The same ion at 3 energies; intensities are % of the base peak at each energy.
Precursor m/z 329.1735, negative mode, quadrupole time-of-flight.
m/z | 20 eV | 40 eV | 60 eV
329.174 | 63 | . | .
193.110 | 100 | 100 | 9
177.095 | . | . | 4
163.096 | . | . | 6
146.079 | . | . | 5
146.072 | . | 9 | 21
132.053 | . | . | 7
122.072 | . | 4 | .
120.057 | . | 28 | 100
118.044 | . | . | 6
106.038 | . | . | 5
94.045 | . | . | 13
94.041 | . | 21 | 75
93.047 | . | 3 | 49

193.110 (C9H13N4O-) dominates at low energy and 120.057 (C6H6N3-) at high energy.
Give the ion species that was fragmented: [M-H]-. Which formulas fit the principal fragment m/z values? 193.110 C9H13N4O-, 146.072 C8H8N3-, 120.057 C6H6N3-, 94.041 C4H4N3-, 93.047 C5H5N2-. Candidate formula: C16H22N6O2. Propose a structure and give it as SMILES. Cc1nn(C)cc1CC(=O)NC1CCOCC1Nc1ccncn1.
